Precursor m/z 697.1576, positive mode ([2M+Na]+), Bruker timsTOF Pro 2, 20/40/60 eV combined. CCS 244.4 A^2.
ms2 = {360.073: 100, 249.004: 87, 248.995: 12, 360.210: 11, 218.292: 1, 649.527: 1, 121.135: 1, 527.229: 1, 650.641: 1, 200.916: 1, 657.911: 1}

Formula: C15H16ClN3O4
Rdbe: 9
Smiles: c1c(Cl)cnn1Cc1ccc(C(=O)N2CCCCC2C(=O)O)o1
